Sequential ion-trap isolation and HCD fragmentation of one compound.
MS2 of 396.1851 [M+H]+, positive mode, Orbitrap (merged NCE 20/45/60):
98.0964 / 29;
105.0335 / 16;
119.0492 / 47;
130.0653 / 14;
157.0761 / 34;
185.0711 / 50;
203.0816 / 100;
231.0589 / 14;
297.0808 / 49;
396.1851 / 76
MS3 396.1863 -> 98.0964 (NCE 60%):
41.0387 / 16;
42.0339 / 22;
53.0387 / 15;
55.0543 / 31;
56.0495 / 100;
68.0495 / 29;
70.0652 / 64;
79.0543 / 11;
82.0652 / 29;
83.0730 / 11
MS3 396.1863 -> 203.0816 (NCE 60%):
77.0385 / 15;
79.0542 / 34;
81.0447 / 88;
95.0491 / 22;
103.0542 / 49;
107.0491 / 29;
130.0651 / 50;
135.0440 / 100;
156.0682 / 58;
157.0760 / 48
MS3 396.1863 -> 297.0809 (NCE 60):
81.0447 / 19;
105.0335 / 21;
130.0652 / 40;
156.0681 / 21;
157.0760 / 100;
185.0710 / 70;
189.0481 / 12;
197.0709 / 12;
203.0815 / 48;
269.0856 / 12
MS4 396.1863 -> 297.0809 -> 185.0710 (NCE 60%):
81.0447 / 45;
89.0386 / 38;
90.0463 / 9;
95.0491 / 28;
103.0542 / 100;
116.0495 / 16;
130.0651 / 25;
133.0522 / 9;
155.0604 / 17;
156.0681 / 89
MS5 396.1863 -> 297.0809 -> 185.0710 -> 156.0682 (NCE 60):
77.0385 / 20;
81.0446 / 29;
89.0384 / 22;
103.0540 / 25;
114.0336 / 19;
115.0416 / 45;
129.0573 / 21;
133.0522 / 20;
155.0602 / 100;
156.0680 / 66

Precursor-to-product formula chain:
C21H26N5OS+ -(C15H14N4OS)-> C6H12N+
C21H26N5OS+ -(C6H13N)-> C15H13N4OS+ -(C4H4N2S)-> C11H9N2O+ -(CHO)-> C10H8N2+
FORMULA: C21H25N5OS
SMILES: CC1CCCN(Cc2csc(NC(=O)c3cccc(Cn4ccnc4)c3)n2)C1
